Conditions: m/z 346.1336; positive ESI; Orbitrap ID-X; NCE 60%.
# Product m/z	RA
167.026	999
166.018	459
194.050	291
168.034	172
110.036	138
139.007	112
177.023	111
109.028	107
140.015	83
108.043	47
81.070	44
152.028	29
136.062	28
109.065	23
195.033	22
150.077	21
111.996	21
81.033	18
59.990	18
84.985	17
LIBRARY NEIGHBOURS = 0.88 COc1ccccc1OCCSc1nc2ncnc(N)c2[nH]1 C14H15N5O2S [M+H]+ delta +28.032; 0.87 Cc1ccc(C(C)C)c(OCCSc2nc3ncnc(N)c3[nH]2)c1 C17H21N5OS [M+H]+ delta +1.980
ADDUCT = [M+H]+
FORMULA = C16H19N5O2S
PRECURSOR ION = C16H20N5O2S+
FRAGMENTS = 194.050 C7H8N5S+; 177.023 C7H5N4S+; 168.034 C5H6N5S+; 167.026 C5H5N5S+; 166.018 C5H4N5S+; 110.036 C6H6O2+; 109.028 C6H5O2+; 81.070 C6H9+
DIAGNOSTIC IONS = 136.062 = protonated adenine
SMILES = CCCOc1ccc(OCCSc2nc3ncnc(N)c3[nH]2)cc1
